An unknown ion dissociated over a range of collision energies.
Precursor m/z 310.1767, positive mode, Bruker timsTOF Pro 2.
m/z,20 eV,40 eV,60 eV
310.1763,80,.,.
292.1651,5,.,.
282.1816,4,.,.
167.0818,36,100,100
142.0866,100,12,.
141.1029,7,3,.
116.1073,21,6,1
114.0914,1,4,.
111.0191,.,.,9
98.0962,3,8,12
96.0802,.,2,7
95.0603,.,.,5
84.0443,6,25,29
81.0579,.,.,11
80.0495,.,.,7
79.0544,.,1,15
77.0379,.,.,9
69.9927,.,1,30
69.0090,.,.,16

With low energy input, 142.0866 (C7H12NO2+) is the prominent product ion; with high energy input, 167.0818 (C8H11N2O2+) is.
Question: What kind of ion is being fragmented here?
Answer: [M+H]+
Question: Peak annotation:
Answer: 167.0818 C8H11N2O2+; 142.0866 C7H12NO2+; 116.1073 C6H14NO+; 98.0962 C6H12N+; 84.0443 C4H6NO+; 81.0579 C5H7N+; 79.0544 C6H7+; 69.9927 C2NO2+
Question: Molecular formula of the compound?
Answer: C15H23N3O4
Question: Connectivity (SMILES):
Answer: C(C)(C)(C)c1cc(NC(=O)C(=O)N2CC(C)OC(C)C2)no1
